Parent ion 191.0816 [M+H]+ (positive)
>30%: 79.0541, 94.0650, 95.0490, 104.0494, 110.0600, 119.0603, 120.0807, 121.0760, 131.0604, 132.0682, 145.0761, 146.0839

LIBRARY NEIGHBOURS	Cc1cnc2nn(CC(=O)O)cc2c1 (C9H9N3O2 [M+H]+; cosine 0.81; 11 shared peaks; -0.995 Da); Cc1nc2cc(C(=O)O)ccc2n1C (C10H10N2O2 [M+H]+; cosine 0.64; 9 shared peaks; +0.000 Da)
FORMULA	C10H10N2O2
FRAGMENTS	146.0839 C9H10N2+, 145.0761 C9H9N2+, 132.0682 C8H8N2+, 131.0604 C8H7N2+, 119.0603 C7H7N2+
NEUTRAL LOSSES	CH2O2 (formic acid (or H2O + CO)) to 145.0761
SMILES	Cc1nn2c(C)cccc2c1C(=O)O
NAME	2,7-dimethylpyrazolo[1,5-a]pyridine-3-carboxylic acid
INSTRUMENT	Orbitrap ID-X
COLLISION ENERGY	NCE 60
